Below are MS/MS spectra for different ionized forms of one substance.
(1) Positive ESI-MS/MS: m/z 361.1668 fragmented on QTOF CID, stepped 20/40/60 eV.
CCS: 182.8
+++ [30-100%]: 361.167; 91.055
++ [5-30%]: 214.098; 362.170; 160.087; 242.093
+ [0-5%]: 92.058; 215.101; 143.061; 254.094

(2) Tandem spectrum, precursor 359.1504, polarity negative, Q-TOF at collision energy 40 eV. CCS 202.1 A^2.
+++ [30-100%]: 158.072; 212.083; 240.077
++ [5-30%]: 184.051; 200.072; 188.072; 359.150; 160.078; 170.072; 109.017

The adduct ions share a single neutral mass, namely 360.1595 from 361.1668 as [M+H]+; 360.1577 from 359.1504 as [M-H]-.
Question: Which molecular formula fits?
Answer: C21H20N4O2
Question: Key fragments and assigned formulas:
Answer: from the [M-H]- precursor, 240.077 C13H10N3O2-, 212.083 C12H10N3O-, 200.072 C12H10NO2-, 184.051 C10H6N3O-, 158.072 C9H8N3-
Question: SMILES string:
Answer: O=C(Nc1cccc(-c2ncc[nH]2)c1)C1CC(=O)N(Cc2ccccc2)C1
